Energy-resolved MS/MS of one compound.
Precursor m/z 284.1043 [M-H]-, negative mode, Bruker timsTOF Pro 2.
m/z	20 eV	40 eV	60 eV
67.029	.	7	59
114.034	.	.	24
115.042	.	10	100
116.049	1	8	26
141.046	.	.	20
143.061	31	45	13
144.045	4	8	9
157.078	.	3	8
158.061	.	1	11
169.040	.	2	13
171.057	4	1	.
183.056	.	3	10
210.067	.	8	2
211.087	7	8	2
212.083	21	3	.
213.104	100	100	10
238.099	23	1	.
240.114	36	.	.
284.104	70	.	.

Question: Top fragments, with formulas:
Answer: 240.114 C14H14N3O-, 238.099 C14H12N3O-, 213.104 C13H13N2O-, 212.083 C12H10N3O-, 169.040 C10H5N2O-, 158.061 C10H8NO-, 143.061 C9H7N2-, 141.046 C9H5N2-
Question: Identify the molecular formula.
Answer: C15H15N3O3
Question: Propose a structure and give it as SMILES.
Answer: O=C(O)C1CCCN1C(=O)c1cccc(-n2cccn2)c1
